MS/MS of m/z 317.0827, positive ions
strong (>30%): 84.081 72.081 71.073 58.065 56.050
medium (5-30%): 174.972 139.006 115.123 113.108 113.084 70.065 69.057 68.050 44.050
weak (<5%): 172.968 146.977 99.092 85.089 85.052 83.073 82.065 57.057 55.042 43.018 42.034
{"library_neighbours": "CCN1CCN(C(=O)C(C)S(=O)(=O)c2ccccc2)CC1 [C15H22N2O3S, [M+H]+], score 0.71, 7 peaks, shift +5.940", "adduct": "[M+H]+", "formula": "C14H18Cl2N2O2", "precursor_ion": "C14H19Cl2N2O2+", "fragments": "84.081 C5H10N+, 72.081 C4H10N+, 71.073 C4H9N+, 58.065 C3H8N+, 56.050 C3H6N+", "groups": "amide, tertiary amine, benzene ring, piperazine, aryl chloride", "smiles": "CCN1CCN(C(=O)COc2ccc(Cl)cc2Cl)CC1", "name": "2-(2,4-dichlorophenoxy)-1-(4-ethylpiperazin-1-yl)ethanone", "instrument": "Orbitrap ID-X", "collision_energy": "NCE 60"}
